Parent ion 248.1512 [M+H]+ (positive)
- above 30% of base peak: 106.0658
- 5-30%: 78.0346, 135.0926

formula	C12H17N5O
fragments	135.0926 C8H11N2+; 106.0658 C7H8N+; 78.0346 C5H4N+
groups	secondary amine; pyridine
smiles	N(Cc1nc(N(C)C)no1)C(C)c1ccccn1
instrument	Bruker timsTOF Pro 2
collision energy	40 eV
ccs	153.8
